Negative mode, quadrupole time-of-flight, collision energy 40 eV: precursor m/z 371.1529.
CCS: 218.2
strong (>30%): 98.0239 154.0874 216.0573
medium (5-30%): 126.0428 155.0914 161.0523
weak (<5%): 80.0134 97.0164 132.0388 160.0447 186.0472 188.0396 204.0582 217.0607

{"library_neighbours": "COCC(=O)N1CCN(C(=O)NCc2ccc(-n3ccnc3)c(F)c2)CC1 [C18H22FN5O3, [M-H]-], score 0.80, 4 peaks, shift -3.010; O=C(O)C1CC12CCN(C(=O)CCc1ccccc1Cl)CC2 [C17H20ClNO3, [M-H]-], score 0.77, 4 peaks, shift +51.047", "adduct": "[M-H]-", "candidate_formulas": "C19H21FN4O3 (+1.1 ppm), C17H23F3N4S (+1.7 ppm), C15H20N10S (+2.3 ppm), C16H25ClF4N2O (+2.7 ppm), C19H26F2O3S (+8.3 ppm); 82 CHNOPSFCl formulas within 10 ppm", "formula": "C19H21FN4O3", "precursor_ion": "C19H20FN4O3-", "fragments": "216.0573 C11H7FN3O-; 186.0472 C10H5FN3-; 161.0523 C9H6FN2-; 154.0874 C8H12NO2-; 126.0428 C5H6N2O2-; 98.0239 C4H4NO2-", "rdbe": "11", "smiles": "CC(C)(C)OCc1cc(CNC(=O)c2c[nH]nc2-c2ccc(F)cc2)no1"}
